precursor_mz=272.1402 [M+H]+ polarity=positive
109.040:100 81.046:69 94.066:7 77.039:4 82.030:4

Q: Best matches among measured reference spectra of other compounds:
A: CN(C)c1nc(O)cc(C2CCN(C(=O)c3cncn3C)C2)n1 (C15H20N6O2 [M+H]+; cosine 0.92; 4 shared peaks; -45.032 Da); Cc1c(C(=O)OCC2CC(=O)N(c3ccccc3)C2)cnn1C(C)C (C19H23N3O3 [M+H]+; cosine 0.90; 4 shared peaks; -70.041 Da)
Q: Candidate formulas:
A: C9H23Cl2N5 (-0.5 ppm), C8H17N9S (+0.6 ppm), C15H17N3O2 (+3.1 ppm), C11H23ClFNO3 (-7.8 ppm), C12H21N3O2S (-9.3 ppm); 18 CHNOPSFCl formulas within 10 ppm
Q: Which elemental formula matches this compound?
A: C15H17N3O2
Q: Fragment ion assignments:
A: 109.040 C5H5N2O+; 94.066 C6H8N+; 82.030 C4H4NO+; 81.046 C4H5N2+; 77.039 C6H5+
Q: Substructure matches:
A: amide; benzene ring
Q: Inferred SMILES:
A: CC(C)N(C(=O)Cn1ncccc1=O)c1ccccc1
Q: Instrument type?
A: Bruker timsTOF Pro 2
Q: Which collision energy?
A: 60 eV
Q: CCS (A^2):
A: 159.1
